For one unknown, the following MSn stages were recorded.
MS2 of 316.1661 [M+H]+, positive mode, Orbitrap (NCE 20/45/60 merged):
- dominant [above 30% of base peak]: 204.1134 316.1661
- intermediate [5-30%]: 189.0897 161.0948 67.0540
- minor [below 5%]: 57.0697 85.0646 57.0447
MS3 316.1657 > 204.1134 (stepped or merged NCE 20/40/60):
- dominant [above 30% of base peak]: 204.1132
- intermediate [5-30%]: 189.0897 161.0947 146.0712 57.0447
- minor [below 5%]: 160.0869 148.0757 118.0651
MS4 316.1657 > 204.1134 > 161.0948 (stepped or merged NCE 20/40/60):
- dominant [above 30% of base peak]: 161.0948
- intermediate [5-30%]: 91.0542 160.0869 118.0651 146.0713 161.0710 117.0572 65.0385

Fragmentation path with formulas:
C17H22N3O3+ -(C6H8O2)-> C11H14N3O+ -(C2H3O)-> C9H11N3+
{"formula": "C17H21N3O3", "smiles": "COc1cccc(-c2cc(NC(=O)C3CCOCC3)n(C)n2)c1"}
